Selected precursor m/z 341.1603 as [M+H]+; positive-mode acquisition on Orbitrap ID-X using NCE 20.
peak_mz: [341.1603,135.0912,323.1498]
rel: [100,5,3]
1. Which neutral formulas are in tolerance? C12H21N8O2P (+1.5 ppm), C18H20N4O3 (-1.5 ppm), C13H20F4N4O2 (+2.3 ppm); 28 CHNOPSFCl formulas within 5 ppm
2. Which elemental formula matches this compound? C18H20N4O3
3. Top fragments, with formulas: 323.1498 C18H19N4O2+
4. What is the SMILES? COC(=O)c1ccc(NC(=O)c2cc(N3CCCCC3)ncn2)cc1
